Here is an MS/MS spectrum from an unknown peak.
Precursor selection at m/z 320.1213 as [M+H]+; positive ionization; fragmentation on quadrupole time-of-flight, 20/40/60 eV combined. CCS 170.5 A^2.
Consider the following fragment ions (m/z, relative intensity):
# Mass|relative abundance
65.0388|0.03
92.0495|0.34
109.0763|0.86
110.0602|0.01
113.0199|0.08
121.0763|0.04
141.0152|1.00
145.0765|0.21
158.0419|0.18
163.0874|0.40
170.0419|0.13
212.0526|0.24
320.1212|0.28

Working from [M+H]+: M = 320.1213 - 1.0073 = 319.1140 Da.
Taking C16H15F2N3O2 from the 49 candidates at 10 ppm (+2.5 ppm error, RDBE 10).
The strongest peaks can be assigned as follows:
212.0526 C10H8F2NO2+, loss of C6H8N2
170.0419 C8H6F2NO+, loss of C8H10N2O
158.0419 C7H6F2NO+, loss of C9H10N2O
145.0765 C9H9N2+, loss of C7H7F2NO2
141.0152 C7H3F2O+, loss of C9H13N3O
109.0763 C6H9N2+, loss of C10H7F2NO2
92.0495 C6H6N+, loss of C10H10F2N2O2
Annotation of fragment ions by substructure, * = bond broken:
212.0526 *C(=O)CCNC(=O)c1c(F)cccc1F
170.0419 *CNC(=O)c1c(F)cccc1F
158.0419 *NC(=O)c1c(F)cccc1F
141.0152 *C(=O)c1c(F)cccc1F
The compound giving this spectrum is 3-[(2,6-difluorophenyl)formamido]-N-(5-methylpyridin-2-yl)propanamide, C16H15F2N3O2, SMILES c1nc(NC(=O)CCNC(=O)c2c(F)cccc2F)ccc1C.
